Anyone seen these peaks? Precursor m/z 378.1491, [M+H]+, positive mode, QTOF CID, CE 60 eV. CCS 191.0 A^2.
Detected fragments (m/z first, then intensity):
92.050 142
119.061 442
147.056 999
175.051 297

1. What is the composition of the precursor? C18H24N3O4S+
2. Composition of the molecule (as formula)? C18H23N3O4S
3. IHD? 9
4. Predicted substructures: amide; sulfone; benzene ring; imidazole
5. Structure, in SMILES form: C12(CCCCC1)CN(C(=O)c1ccc3[nH]c(=O)n(C)c3c1)CCS2(=O)=O
